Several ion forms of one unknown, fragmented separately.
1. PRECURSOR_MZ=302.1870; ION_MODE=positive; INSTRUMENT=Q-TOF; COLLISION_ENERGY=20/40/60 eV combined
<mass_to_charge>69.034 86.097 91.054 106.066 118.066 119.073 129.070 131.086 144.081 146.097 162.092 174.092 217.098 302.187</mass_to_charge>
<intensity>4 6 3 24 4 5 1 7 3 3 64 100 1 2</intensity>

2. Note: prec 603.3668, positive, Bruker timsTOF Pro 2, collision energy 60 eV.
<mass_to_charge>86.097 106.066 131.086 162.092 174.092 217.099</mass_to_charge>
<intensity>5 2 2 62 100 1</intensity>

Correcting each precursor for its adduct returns 301.1797 from 302.1870 as [M+H]+, 301.1798 from 603.3668 as [2M+H]+.
FORMULA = C17H23N3O2
FRAGMENTS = from the [2M+H]+ precursor, 174.092 C11H12NO+; 162.092 C10H12NO+; 86.097 C5H12N+
SMILES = O=C(NCc1ccc(N2CCCC2=O)cc1)NC1CCCC1
